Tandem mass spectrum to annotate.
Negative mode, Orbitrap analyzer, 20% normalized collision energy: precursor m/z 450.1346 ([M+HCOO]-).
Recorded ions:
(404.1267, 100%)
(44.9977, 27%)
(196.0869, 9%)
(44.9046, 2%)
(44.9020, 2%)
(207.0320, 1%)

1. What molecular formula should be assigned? C22H20ClN5O
2. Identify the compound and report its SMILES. N#Cc1ccc(Cn2cncc2CN2CCN(c3cccc(Cl)c3)C(=O)C2)cc1
